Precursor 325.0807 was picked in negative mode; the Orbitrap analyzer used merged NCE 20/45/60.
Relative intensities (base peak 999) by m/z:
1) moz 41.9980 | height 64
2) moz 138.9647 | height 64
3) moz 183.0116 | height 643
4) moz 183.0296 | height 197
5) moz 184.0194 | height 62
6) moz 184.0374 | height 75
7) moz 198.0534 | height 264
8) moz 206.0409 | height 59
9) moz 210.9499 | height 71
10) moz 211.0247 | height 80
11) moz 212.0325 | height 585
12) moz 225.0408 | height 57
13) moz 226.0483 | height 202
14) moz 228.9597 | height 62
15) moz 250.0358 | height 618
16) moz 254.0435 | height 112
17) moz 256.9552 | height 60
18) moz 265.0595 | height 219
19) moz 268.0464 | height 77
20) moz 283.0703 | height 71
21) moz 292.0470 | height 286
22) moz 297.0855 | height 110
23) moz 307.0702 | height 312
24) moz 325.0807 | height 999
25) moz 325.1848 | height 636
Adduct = [M-H]-
Neutral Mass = 326.0878
Candidate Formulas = C15H13F3N2O3 (+0.5 ppm), C21H14N2S (+0.6 ppm), C10H17ClF2N6S (-3.8 ppm); 41 CHNOPSFCl formulas within 5 ppm
Formula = C15H13F3N2O3
Fragments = 307.0702 C15H10F3N2O2-; 292.0470 C14H7F3N2O2-; 265.0595 C13H8F3N2O-; 254.0435 C12H7F3NO2-; 250.0358 C12H5F3N2O-; 212.0325 C10H5F3NO-; 198.0534 C10H7F3N-; 183.0296 C9H4F3N-
Neutral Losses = H2O (water) to 307.0702
Groups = amide; alcohol; benzene ring; pyridine; trifluoromethyl
Smiles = CC1(O)CN(C(=O)c2cc3ccc(C(F)(F)F)cc3[nH]c2=O)C1
